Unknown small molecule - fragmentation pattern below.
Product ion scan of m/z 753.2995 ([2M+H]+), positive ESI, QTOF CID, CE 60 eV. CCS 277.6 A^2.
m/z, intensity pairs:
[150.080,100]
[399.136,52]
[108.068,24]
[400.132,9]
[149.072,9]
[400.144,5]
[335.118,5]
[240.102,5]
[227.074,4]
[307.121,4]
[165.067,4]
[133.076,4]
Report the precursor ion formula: C38H49N4O8S2+. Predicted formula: C19H24N2O4S. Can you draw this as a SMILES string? COc1cc(C)c(C(C)C)cc1S(=O)(=O)Nc1ccc(NC(C)=O)cc1. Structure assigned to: N-{4-[2-methoxy-4-methyl-5-(propan-2-yl)benzenesulfonamido]phenyl}acetamide.
